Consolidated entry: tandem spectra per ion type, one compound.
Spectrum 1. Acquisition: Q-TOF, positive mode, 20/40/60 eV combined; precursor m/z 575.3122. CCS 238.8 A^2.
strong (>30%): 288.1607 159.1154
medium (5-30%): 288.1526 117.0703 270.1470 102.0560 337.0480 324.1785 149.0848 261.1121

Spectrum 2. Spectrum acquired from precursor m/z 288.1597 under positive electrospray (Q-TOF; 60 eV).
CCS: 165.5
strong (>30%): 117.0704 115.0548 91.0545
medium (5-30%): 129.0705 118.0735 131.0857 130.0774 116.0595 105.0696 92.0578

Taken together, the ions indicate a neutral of 287.1525 from 575.3122 as [2M+H]+; 287.1524 from 288.1597 as [M+H]+.
{"formula": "C17H21NO3", "fragments": "from the [M+H]+ precursor, 131.0857 C10H11+; 129.0705 C10H9+; 117.0704 C9H9+; 115.0548 C9H7+; 91.0545 C7H7+", "smiles": "c12ccccc1C(C)(C)CCC2C(=O)NC1(C(=O)O)CC1", "name": "1-(4,4-dimethyl-1,2,3,4-tetrahydronaphthalene-1-amido)cyclopropane-1-carboxylic acid"}
